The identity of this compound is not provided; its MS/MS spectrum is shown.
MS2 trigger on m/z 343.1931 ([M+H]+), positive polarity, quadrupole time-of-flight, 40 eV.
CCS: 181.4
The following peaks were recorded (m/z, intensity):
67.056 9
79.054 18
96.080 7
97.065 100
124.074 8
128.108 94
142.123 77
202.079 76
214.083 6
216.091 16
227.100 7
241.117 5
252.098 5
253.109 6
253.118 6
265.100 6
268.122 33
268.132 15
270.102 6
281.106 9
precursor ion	C19H24FN4O+
formula	C19H23FN4O
rdbe	10
smiles	C(#N)c1cnc2c(C)cc(F)cc2c1NCC1(N(C)C)CCOCC1
